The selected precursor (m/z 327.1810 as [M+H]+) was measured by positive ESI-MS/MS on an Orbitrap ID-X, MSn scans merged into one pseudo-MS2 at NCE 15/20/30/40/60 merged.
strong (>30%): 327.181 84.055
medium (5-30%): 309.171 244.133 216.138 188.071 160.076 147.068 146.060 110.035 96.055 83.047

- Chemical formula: C18H22N4O2
- Predicted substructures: amide; benzene ring; indole; imidazole
- Molecular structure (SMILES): CC(C)CCn1ccc2c(OCC(=O)Nc3ncc[nH]3)cccc21
- Compound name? N-(1H-imidazol-2-yl)-2-{[1-(3-methylbutyl)-1H-indol-4-yl]oxy}acetamide
